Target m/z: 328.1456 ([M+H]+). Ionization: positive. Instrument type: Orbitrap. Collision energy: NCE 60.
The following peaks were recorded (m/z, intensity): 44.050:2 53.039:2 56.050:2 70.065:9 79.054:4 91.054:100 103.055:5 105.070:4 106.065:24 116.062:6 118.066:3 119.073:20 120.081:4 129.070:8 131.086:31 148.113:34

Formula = C18H18FN3O2
Smiles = NC(=O)c1cc(NC(=O)NC2(Cc3ccccc3)CC2)ccc1F
